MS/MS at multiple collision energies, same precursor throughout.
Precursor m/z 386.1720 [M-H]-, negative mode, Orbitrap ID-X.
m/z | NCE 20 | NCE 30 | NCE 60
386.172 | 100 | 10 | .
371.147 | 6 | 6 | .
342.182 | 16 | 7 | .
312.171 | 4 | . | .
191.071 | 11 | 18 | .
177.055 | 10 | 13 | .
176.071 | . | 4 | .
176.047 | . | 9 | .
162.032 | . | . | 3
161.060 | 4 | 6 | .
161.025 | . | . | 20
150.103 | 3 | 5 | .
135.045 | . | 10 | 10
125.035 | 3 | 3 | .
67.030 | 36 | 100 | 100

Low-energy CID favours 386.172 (C20H24N3O5-), whereas high-energy CID favours 67.030 (C3H3N2-).
Major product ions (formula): 342.182 C19H24N3O3-, 191.071 C11H11O3-, 177.055 C10H9O3-, 67.030 C3H3N2-. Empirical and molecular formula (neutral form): C20H25N3O5. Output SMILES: C1CN(C(=O)CCc2cccc(OC)c2OC)CCC1n1cc(C(=O)O)cn1.
